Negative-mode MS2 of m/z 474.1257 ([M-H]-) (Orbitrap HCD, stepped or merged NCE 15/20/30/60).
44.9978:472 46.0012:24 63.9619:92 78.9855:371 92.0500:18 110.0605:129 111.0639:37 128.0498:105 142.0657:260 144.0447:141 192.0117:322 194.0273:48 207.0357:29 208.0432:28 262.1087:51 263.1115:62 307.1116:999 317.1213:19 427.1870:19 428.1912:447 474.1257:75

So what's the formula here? C23H26ClN3O4S
Annotate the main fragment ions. 307.1116 C15H19N2O3S-; 194.0273 C9H8NO2S-; 192.0117 C9H6NO2S-; 78.9855 CH3O2S-; 63.9619 O2S-
What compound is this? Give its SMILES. CCN(CC)C(=O)Cn1cc(S(=O)(=O)CC(=O)NCc2ccccc2Cl)c2ccccc21
